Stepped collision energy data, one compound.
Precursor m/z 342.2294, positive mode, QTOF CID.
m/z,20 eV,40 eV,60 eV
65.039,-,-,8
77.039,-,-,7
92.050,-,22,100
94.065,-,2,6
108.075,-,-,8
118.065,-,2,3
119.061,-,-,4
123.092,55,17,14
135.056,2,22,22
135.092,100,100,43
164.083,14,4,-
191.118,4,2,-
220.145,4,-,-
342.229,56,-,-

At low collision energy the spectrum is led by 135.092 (C8H11N2+); at high energy, 92.050 (C6H6N+) takes over.
What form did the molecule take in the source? [M+H]+
For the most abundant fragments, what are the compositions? 164.083 C8H10N3O+; 135.092 C8H11N2+; 135.056 C7H7N2O+; 123.092 C7H11N2+; 92.050 C6H6N+
What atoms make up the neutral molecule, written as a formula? C19H27N5O
SMILES: CN(C)c1ncccc1CNC(=O)c1cc(C2CC2)nn1C(C)(C)C
